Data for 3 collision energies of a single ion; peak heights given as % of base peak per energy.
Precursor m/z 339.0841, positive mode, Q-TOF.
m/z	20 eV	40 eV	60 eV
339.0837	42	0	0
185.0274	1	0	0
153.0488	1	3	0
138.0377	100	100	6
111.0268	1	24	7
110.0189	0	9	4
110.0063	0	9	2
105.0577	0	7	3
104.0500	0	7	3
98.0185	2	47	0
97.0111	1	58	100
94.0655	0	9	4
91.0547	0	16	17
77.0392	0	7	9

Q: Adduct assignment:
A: [M+H]+
Q: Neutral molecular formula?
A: C15H18N2O3S2
Q: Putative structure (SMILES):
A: COc1ccc(C)cc1S(=O)(=O)NCc1nc(C2CC2)cs1
